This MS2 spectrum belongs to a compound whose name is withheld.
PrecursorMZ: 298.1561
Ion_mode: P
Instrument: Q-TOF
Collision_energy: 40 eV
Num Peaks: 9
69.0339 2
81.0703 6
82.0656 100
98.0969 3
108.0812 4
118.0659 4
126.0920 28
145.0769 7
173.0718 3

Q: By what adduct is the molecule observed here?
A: [M+H]+
Q: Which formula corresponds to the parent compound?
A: C17H19N3O2
Q: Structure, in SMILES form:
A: c1c(-c2noc(CC3CNCC3C)n2)oc2ccc(C)cc12
